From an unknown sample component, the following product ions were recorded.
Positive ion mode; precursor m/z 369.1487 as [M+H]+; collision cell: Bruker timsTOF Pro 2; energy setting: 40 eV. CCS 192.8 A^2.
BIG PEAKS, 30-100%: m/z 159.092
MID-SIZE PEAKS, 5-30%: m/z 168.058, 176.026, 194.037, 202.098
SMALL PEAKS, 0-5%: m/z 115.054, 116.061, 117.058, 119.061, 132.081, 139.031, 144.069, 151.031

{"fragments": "202.098 C11H12N3O+; 194.037 C10H9ClNO+; 176.026 C10H7ClN+; 168.058 C9H11ClN+; 159.092 C10H11N2+", "formula": "C20H21ClN4O", "rdbe": "12", "groups": "urea, benzene ring, pyrazole, aryl chloride", "smiles": "Cn1nc(CCNC(=O)N2CCc3cc(Cl)ccc3C2)c2ccccc21"}
